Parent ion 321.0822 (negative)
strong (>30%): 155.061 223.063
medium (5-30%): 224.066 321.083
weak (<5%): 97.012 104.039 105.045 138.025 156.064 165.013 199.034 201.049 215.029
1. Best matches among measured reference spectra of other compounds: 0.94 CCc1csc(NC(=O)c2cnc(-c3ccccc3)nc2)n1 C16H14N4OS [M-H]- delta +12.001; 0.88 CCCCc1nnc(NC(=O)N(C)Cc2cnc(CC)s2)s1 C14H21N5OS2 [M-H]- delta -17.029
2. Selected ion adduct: [M-H]-
3. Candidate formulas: C17H14N4OS (+2.0 ppm), C22H11FN2 (-3.6 ppm), C13H14N4O6 (-5.8 ppm); 72 CHNOPSFCl formulas within 10 ppm
4. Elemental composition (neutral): C17H14N4OS
5. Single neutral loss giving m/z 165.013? C10H8N2
6. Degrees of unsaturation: 13
7. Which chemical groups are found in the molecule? amide, benzene ring, thiazole, pyrimidine
8. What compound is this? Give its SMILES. O=C(Nc1nc(C2CC2)cs1)c1cnc(-c2ccccc2)nc1
9. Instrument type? Bruker timsTOF Pro 2
10. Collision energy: 40 eV
11. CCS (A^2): 182.2
